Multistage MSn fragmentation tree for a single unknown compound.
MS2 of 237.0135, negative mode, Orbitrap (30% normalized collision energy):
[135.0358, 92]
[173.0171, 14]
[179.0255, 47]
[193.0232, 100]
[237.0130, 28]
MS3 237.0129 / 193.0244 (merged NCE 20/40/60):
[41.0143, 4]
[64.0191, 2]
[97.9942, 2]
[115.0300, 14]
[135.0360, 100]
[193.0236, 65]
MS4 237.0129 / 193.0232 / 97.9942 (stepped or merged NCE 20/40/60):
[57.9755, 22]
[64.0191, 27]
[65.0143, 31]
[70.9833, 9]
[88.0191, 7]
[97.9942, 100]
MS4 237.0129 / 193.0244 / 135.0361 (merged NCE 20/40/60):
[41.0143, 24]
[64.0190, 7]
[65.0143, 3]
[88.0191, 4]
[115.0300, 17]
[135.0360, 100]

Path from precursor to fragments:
C10H6FN2O2S-, minus CO2 gives C9H6FN2S-, minus C6H4F gives C3H2N2S-
C10H6FN2O2S-, minus CO2 gives C9H6FN2S-, minus C2H2S gives C7H4FN2-
Q: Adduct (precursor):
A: [M-H]-
Q: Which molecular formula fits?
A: C10H7FN2O2S
Q: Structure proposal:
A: O=C(O)c1ccc(Nc2nccs2)cc1F
Q: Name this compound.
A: 2-fluoro-4-[(1,3-thiazol-2-yl)amino]benzoic acid
